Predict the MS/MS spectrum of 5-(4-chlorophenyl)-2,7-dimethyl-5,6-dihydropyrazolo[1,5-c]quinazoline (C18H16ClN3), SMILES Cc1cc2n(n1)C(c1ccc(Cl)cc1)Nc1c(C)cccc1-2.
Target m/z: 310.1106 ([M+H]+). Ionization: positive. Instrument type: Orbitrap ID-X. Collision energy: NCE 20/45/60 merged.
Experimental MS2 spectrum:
# intense (>30%)
310.110
# moderate (5-30%)
125.015 / 171.092 / 184.087 / 185.095 / 198.103 / 210.020
# faint (<5%)
130.065
